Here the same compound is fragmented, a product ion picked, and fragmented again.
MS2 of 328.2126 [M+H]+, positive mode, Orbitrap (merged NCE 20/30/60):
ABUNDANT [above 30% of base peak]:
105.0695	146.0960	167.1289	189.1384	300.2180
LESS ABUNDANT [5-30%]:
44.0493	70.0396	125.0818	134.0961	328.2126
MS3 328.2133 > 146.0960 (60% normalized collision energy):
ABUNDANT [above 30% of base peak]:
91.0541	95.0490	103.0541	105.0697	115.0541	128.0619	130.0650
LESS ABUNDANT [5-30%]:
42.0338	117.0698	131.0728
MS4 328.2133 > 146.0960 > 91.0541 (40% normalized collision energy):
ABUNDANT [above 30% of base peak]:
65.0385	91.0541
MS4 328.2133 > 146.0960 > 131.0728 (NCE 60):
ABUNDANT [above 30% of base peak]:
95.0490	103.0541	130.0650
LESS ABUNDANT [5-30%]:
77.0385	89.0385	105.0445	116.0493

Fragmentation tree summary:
C18H26N5O+ -(C8H14N4O)-> C10H12N+ -(C3H5N)-> C7H7+
C18H26N5O+ -(C8H14N4O)-> C10H12N+ -(CH3)-> C9H9N+
Question: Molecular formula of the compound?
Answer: C18H25N5O
Question: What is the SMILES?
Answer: CC(C)n1ncnc1CN1CCCNC(=O)C1Cc1ccccc1
